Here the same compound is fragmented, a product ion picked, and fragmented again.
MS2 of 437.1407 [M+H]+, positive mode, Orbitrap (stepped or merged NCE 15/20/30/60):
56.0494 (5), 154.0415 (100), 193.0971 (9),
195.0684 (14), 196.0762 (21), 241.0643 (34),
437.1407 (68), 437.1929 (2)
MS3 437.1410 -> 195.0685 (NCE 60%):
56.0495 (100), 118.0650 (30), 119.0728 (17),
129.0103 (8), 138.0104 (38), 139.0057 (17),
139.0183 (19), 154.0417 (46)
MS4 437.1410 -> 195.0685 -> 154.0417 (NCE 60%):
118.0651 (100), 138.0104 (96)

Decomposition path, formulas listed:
C20H26ClN4O3S+ -(C10H14N2O3S)-> C10H12ClN2+ -(C2H3N)-> C8H9ClN+
1. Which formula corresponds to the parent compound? C20H25ClN4O3S
2. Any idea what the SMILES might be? CCN1CCCn2cc(S(=O)(=O)N3CCN(c4ccc(Cl)cc4)CC3)cc2C1=O
3. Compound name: 8-{[4-(4-CHLOROPHENYL)PIPERAZIN-1-YL]SULFONYL}-2-ETHYL-1H,2H,3H,4H,5H-PYRROLO[1,2-A][1,4]DIAZEPIN-1-ONE
